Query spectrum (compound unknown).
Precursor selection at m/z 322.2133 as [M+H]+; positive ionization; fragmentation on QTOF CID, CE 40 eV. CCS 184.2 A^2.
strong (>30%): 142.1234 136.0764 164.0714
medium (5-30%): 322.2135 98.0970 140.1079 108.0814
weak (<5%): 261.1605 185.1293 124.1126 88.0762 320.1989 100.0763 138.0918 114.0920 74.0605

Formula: C17H27N3O3
Smiles: Cc1nc(CC2CC2)oc1C(=O)NCC1CCN(CCO)CC1
